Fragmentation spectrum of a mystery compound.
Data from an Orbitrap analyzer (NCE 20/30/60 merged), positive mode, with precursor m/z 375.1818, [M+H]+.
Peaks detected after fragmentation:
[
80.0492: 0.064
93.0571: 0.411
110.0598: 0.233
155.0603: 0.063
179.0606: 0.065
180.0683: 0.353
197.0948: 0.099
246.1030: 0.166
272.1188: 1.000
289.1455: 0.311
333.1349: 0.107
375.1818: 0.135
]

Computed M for [M+H]+: 375.1818 - 1.0073 = 374.1745
Candidates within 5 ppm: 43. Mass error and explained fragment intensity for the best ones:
C13H24FN8O2P +0.4 ppm, 98%
C22H22N4O2 +0.7 ppm, 100%
C14H23F5N4O2 +1.1 ppm, 83%
C12H20F2N10O2 +1.7 ppm, 90%
C15H19FN10O +4.8 ppm, 96%
Looks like C22H22N4O2 is the answer: fragments fit, +0.7 ppm, RDBE 14.
Subformula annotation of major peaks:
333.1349 C19H17N4O2+, loss of propene (C3H6)
289.1455 C18H17N4+, loss of C4H6O2
272.1188 C18H14N3+, loss of C4H9NO2
246.1030 C16H12N3+, loss of C6H11NO2
180.0683 C12H8N2+, loss of C10H15N2O2
110.0598 C6H8NO+, loss of C16H15N3O
93.0571 C6H7N+, loss of C16H16N3O2
These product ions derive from CC(C)OC(=O)NC1Cc2c(n(Cc3ccccn3)c3ccc(C#N)cc23)C1, molecular formula C22H22N4O2.
Class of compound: Organoheterocyclic compounds > Indoles and derivatives > N-alkylindoles
